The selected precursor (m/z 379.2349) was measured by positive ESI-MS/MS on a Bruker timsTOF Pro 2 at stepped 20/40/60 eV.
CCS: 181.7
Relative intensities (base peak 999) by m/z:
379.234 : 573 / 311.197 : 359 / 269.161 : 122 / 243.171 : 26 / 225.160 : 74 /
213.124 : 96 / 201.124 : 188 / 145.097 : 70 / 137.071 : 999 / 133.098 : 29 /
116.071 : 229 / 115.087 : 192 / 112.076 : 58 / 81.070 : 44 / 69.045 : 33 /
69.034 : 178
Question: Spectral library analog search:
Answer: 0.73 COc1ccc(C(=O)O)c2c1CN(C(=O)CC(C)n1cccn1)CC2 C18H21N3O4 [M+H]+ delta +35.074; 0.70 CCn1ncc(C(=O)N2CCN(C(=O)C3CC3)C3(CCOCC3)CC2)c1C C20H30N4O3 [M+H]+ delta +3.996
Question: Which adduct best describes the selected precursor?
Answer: [M+H]+
Question: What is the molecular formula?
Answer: C19H30N4O4
Question: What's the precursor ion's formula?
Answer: C19H31N4O4+
Question: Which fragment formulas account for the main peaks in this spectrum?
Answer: 311.197 C16H27N2O4+; 137.071 C7H9N2O+; 116.071 C5H10NO2+
Question: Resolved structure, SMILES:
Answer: O(C)CC(=O)N1CCN(C(=O)CC(C)n2cccn2)CCC12CCOCC2
